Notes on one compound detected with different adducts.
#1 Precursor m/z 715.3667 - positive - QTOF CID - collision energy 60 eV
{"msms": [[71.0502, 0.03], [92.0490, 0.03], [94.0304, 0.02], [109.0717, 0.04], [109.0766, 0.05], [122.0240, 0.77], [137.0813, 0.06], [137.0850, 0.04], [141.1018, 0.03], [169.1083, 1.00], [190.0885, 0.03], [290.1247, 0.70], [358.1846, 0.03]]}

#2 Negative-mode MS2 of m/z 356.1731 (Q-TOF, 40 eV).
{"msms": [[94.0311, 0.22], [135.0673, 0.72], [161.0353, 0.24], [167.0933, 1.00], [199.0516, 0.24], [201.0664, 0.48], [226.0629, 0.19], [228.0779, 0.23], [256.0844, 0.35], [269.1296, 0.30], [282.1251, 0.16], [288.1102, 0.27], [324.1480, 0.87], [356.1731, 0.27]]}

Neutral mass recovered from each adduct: 357.1797 from 715.3667 as [2M+H]+; 357.1804 from 356.1731 as [M-H]-.
Question: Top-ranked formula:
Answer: C18H23N5O3
Question: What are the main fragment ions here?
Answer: from the [2M+H]+ precursor, 290.1247 C13H16N5O3+, 169.1083 C7H13N4O+, 122.0240 C6H4NO2+
Question: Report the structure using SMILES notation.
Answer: COC1CN(C(=O)c2ccc(OC3CCCC3)nc2)CC1c1c[nH]nn1
